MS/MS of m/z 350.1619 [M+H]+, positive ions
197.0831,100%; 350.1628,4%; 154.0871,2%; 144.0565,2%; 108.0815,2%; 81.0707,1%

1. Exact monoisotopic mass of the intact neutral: 349.1539
2. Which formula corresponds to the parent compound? C19H19N5O2
3. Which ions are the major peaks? 197.0831 C11H9N4+
4. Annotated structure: c12nc(C(C)N3C(=O)C4CCCCC4C3=O)nn1cnc1ccccc12
5. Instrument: Bruker timsTOF Pro 2
6. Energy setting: 40 eV
7. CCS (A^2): 183.0
